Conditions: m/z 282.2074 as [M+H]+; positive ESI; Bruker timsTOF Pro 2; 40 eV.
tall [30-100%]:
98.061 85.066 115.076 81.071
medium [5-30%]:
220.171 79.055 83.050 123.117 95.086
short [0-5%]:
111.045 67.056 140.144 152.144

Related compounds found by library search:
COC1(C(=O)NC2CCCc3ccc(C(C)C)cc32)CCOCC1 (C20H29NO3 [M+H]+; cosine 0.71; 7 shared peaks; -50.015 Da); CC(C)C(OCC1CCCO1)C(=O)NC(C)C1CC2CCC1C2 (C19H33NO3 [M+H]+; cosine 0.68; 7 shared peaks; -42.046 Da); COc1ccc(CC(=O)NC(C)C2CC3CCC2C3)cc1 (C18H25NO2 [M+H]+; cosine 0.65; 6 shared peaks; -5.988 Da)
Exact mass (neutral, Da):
281.1991
Candidate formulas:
C16H27NO3 (+3.7 ppm), C14H24FN5 (-5.2 ppm), C10H28N5O2P (+7.3 ppm), C11H25F2N5O (-9.2 ppm); 9 CHNOPSFCl formulas within 10 ppm
Q: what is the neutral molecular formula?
C16H27NO3
Which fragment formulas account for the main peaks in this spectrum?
220.171 C14H22NO+; 123.117 C9H15+; 115.076 C6H11O2+; 98.061 C5H8NO+; 85.066 C5H9O+; 83.050 C5H7O+; 81.071 C6H9+; 79.055 C6H7+
Write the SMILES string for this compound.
COC1(C(=O)NC2CC2C2CCCCC2)CCOCC1
Name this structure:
N-[(1R,2S)-2-cyclohexylcyclopropyl]-4-methoxyoxane-4-carboxamide
